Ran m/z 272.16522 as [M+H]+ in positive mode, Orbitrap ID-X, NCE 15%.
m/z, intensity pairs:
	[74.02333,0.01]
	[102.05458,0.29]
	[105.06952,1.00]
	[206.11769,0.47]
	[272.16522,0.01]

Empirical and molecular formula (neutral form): C17H21NO2
Label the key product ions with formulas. 206.11769 C12H16NO2+, 105.06952 C8H9+, 102.05458 C4H8NO2+
Inferred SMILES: CCOC(=O)C1C2C=CC(C2)N1C(C)c1ccccc1
